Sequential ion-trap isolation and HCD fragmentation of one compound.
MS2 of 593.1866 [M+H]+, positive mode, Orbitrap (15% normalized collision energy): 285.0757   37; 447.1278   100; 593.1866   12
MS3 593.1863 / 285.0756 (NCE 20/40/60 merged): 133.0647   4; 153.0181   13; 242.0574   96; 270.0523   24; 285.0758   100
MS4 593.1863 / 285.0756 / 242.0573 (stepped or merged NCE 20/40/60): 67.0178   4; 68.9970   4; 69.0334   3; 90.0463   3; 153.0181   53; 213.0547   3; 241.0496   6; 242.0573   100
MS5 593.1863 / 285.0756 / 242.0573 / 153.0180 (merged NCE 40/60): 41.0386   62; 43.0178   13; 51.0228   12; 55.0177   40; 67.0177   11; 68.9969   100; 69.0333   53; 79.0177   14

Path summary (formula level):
C28H33O14+, minus C12H20O9 gives C16H13O5+, minus C2H3O gives C14H10O4+, minus C7H5 gives C7H5O4+
What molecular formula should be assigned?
C28H32O14
Propose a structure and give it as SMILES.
COc1ccc(-c2cc(=O)c3c(O)cc(OC4OC(COC5OC(C)C(O)C(O)C5O)C(O)C(O)C4O)cc3o2)cc1
Name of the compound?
Linarin
Taxa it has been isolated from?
Buddleja officinalis, Cirsium japonicum, Chrysanthemum x morifolium, Buddleja globosa and 28 more
